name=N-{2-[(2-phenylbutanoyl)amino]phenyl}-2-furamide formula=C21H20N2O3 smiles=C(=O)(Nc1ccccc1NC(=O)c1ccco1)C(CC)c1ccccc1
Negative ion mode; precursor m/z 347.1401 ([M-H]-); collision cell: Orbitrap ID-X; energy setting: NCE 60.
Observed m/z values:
mz 67.018 abund 10
mz 133.040 abund 100
mz 183.055 abund 5
mz 201.066 abund 6
